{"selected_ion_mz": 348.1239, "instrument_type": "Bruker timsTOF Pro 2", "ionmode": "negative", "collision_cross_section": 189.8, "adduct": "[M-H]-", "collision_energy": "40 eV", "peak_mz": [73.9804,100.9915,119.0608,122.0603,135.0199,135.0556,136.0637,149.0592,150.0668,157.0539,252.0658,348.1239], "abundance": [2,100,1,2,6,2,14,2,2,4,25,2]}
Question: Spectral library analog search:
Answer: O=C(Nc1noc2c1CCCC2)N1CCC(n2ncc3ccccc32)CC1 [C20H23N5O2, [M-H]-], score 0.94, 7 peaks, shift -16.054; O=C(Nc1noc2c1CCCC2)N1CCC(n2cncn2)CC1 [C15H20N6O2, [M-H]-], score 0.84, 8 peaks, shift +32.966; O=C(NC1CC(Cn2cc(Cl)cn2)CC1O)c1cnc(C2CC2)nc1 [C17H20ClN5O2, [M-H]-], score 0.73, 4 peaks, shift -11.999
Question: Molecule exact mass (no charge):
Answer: 349.1306
Question: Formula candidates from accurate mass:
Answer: C11H17F2N7O4 (+0.5 ppm), C16H20ClN5O2 (+1.8 ppm), C14H21F6NS (+3.7 ppm), C10H22ClF2N5O4 (-4.8 ppm), C17H15N7O2 (+7.0 ppm); 71 CHNOPSFCl formulas within 10 ppm
Question: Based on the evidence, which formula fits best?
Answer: C16H20ClN5O2
Question: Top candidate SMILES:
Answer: O=C(Nc1noc2c1CCCC2)N1CCC(n2cc(Cl)cn2)CC1
